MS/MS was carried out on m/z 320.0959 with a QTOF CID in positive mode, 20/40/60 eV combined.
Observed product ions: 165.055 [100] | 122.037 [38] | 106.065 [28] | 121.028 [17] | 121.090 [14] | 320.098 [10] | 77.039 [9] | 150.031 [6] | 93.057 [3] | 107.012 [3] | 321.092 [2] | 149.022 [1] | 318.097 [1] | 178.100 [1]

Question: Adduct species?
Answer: [M+H]+
Question: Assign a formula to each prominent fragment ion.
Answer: 122.037 C7H6O2+; 121.090 C8H11N+; 121.028 C7H5O2+; 106.065 C7H8N+; 77.039 C6H5+
Question: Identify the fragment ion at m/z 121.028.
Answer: C7H5O2+
Question: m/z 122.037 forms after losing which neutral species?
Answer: C9H12NO2S
Question: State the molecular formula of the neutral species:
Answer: C16H17NO4S
Question: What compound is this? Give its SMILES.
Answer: CCN(c1ccccc1)S(=O)(=O)c1cc(C(=O)O)ccc1C
